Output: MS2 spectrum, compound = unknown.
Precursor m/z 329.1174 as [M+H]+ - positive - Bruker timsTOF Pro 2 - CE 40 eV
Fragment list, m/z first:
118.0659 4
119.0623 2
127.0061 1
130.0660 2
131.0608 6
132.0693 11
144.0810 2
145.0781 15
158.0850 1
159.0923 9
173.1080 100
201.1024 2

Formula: C17H17ClN4O
Groups: amide; aniline nitrogen; benzene ring; pyrimidine; aryl chloride
Smiles: Cc1ncc(Cl)c(C(=O)N2CCN(C3CC3)c3ccccc32)n1
Name: 1-(5-chloro-2-methylpyrimidine-4-carbonyl)-4-cyclopropyl-1,2,3,4-tetrahydroquinoxaline
